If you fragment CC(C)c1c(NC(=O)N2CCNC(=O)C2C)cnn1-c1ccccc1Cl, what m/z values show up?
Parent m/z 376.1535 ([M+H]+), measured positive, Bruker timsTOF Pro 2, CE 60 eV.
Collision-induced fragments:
- 138.011	491
- 157.067	236
- 158.049	319
- 165.023	332
- 169.077	625
- 177.023	242
- 183.092	239
- 185.061	413
- 212.083	209
- 220.028	1000
- 246.044	268
- 262.075	203
CCS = 192.0
